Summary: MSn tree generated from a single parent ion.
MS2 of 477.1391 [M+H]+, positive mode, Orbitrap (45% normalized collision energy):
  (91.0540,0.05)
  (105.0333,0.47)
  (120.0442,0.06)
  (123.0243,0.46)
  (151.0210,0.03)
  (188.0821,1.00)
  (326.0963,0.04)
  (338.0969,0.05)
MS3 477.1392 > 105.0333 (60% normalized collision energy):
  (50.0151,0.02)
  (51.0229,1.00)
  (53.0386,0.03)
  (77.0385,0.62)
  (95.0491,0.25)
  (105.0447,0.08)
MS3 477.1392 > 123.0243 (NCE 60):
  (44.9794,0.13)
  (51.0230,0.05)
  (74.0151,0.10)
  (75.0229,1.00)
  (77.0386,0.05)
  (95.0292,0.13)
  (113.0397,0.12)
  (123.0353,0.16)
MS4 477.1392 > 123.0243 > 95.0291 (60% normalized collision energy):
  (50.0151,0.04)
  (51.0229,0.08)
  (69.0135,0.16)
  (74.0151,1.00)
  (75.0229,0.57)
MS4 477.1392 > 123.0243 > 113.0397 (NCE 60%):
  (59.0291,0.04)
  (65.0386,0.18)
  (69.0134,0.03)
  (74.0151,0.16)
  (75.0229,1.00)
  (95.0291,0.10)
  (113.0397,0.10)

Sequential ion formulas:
C25H22FN4O3S+ -(C18H17FN4O2S)-> C7H5O+
C25H22FN4O3S+ -(C18H18N4O2S)-> C7H4FO+ -(CO)-> C6H4F+
1. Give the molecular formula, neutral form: C25H21FN4O3S
2. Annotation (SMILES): COc1ccccc1-n1c(CNC(=O)c2ccccc2F)nnc1SCC(=O)c1ccccc1
